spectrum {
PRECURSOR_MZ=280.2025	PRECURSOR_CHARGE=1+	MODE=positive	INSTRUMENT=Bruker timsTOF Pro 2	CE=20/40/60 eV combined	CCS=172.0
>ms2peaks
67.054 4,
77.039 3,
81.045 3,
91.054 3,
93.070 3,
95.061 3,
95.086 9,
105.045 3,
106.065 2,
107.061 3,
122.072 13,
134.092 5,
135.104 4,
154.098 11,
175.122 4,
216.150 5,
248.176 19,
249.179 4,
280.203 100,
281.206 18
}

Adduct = [M+H]+
Neutral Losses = CH4O (methanol) to 248.176
Formula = C15H25N3O2
Smiles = C1(OC)CCCCCC1Nc1cc(C)nc(COC)n1
